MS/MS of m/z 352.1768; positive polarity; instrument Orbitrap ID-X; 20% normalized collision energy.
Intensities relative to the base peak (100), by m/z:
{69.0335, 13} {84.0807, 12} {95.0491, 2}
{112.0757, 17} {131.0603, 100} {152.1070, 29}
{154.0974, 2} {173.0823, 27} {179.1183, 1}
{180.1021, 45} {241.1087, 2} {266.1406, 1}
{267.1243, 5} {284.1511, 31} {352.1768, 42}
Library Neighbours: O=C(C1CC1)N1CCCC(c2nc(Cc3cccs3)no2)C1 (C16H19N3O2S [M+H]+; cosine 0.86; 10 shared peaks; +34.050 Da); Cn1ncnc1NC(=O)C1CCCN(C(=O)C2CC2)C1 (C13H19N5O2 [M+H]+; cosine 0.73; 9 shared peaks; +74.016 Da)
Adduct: [M+H]+
Neutral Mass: 351.1695
Formula: C19H21N5O2
Precursor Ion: C19H22N5O2+
Smiles: O=C(C1CC1)N1CCCC(c2nc(Cc3ccc4[nH]ncc4c3)no2)C1
